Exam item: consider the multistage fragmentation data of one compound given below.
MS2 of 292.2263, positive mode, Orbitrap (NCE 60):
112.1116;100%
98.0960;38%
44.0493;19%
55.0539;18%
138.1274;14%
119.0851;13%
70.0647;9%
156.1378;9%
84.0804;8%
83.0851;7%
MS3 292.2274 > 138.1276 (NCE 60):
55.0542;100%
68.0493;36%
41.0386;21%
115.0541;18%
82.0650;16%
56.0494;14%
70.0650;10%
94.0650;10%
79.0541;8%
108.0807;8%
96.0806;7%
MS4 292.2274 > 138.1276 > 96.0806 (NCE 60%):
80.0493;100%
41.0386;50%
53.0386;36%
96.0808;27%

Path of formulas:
C18H30NO2+ -(C9H14O2)-> C9H16N+ -(C3H6)-> C6H10N+
1. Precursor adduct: [M+H]+
2. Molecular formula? C18H29NO2
3. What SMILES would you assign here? Cc1cc(C)c(C)c(OCC(O)CN2CCCCC2C)c1
